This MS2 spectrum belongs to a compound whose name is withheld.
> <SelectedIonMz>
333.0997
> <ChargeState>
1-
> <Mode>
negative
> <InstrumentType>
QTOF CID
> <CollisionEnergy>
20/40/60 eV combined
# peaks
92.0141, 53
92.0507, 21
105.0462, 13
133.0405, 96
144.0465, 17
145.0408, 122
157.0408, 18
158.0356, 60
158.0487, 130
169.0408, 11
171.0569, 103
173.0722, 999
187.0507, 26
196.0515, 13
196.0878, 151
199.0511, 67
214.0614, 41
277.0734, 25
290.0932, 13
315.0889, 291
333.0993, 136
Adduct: [M-H]-
Formula: C18H14N4O3
Smiles: C#CCNC(=O)c1ccccc1NC(=O)c1cc(-c2ccco2)[nH]n1
